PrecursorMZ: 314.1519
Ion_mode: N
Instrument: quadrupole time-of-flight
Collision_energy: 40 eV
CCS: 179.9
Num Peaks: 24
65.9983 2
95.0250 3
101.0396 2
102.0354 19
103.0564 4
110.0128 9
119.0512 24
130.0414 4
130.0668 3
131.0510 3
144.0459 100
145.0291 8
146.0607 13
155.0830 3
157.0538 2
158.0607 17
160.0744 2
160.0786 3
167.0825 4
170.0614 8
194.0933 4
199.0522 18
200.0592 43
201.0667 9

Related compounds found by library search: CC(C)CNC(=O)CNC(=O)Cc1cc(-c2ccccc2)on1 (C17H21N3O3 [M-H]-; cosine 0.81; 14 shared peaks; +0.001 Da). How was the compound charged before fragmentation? [M-H]-. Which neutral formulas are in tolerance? C17H21N3O3 (+2.8 ppm), C8H26N7O2PS (-4.6 ppm), C14H25ClF3NO (+4.8 ppm), C9H26ClN7OS (-5.2 ppm); 34 CHNOPSFCl formulas within 10 ppm. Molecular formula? C17H21N3O3. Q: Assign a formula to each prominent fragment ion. 200.0592 C11H8N2O2-; 199.0522 C11H7N2O2-; 144.0459 C9H6NO-. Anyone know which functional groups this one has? amide; benzene ring. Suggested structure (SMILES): CCC(C)C(NC(=O)Cc1cc(-c2ccccc2)on1)C(N)=O.
